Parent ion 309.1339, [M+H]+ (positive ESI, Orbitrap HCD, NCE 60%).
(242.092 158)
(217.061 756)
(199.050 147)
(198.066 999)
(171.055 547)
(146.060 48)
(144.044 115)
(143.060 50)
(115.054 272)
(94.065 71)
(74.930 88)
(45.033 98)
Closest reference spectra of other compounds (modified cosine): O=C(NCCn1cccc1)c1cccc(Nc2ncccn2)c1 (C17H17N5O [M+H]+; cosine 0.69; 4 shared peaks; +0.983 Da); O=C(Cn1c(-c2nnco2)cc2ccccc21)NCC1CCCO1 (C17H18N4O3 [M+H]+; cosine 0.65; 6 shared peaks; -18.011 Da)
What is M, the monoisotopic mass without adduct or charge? 308.1273
Q: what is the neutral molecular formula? C17H16N4O2
Q: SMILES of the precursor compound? O=C(NCCn1cccc1)c1[nH]nc2c1COc1ccccc1-2
